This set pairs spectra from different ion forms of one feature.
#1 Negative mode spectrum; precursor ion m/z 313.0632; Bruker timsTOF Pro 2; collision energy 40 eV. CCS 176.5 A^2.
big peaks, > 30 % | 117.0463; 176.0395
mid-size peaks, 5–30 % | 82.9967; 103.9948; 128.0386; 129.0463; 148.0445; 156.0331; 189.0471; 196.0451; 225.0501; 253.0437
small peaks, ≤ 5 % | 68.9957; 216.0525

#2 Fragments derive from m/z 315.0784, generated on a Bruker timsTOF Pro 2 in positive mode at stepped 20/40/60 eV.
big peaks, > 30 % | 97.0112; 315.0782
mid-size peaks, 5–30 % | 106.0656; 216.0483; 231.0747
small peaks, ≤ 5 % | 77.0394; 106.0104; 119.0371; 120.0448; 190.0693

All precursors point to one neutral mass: 314.0705 from 313.0632 as [M-H]-, 314.0711 from 315.0784 as [M+H]+.
MolecularFormula: C14H13F3N2OS
Label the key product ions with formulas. from the [M-H]- precursor, 253.0437 C14H9N2OS-; 189.0471 C10H6FN2O-; 176.0395 C9H5FN2O-; 128.0386 C8H4N2-; 117.0463 C7H5N2-
Structure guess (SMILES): O=C(NCC(F)(F)F)c1ccc(NCc2cccs2)cc1
